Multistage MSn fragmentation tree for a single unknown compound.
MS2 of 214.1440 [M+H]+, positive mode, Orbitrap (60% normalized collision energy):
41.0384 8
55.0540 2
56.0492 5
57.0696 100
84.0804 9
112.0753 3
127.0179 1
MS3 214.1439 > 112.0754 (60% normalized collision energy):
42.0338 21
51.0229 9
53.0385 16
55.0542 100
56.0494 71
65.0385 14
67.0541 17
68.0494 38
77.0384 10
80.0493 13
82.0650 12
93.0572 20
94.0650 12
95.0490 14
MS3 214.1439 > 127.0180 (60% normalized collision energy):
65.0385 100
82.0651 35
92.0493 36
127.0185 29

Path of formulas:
C11H20NO3+ -(C5H10O2)-> C6H10NO+
- Give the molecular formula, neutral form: C11H19NO3
- SMILES: CC(C)(C)C(=O)N1CCC(C(=O)O)CC1
